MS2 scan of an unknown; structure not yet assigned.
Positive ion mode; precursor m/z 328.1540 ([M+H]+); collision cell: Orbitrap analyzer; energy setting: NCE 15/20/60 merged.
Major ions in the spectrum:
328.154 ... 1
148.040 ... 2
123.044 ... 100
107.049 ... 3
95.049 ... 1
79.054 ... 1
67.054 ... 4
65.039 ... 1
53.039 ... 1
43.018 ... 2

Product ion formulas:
123.044 C7H7O2+; 67.054 C5H7+
Loss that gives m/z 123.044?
C12H15NO2
Which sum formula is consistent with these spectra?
C19H21NO4
Key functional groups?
lactam; ketone; alcohol; benzene ring; furan
Structure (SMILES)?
Cc1coc(C)c1C(=O)CC1(O)C(=O)N(C(C)C)c2ccccc21
Which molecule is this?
3-[2-(2,4-dimethylfuran-3-yl)-2-oxoethyl]-3-hydroxy-1-(propan-2-yl)-1,3-dihydro-2H-indol-2-one
